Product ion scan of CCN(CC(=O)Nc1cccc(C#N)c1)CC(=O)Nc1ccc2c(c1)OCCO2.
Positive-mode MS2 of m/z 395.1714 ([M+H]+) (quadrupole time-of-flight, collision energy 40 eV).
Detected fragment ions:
164.0712	100
131.0607	34
216.1135	23
249.1237	8
Ion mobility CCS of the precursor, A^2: 203.6
